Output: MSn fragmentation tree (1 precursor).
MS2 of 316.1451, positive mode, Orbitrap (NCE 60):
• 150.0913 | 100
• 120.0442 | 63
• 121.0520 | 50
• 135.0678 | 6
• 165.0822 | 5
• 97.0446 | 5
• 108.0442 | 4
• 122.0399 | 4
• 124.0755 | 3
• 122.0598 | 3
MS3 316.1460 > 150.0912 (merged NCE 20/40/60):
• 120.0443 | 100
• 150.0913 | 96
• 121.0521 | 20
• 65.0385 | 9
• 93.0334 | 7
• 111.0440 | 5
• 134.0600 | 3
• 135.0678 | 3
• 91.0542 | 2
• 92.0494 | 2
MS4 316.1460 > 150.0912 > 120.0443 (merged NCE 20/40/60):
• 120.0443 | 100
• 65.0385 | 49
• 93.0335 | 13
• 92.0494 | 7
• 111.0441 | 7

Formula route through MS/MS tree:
C17H19FN3O2+ -(C8H7FN2O)-> C9H12NO+ -(C2H6)-> C7H6NO+
Q: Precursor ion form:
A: [M+H]+
Q: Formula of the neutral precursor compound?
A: C17H18FN3O2
Q: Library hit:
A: N'-(4-fluorobenzylidene)-2-(2-methoxyanilino)propanohydrazide
Q: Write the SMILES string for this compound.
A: COc1ccccc1NC(C)C(=O)NN=Cc1ccc(F)cc1
